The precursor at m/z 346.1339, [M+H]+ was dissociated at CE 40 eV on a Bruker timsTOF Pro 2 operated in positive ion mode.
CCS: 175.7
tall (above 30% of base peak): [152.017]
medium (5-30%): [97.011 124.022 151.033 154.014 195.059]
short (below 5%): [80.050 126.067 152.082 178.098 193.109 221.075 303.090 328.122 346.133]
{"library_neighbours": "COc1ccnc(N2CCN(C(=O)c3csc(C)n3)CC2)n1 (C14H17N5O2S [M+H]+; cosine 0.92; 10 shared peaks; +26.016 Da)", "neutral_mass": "345.1259", "formula": "C16H19N5O2S", "precursor_ion": "C16H20N5O2S+", "smiles": "COc1ccnc(N2CCN(C(=O)c3csc(C4CC4)n3)CC2)n1"}
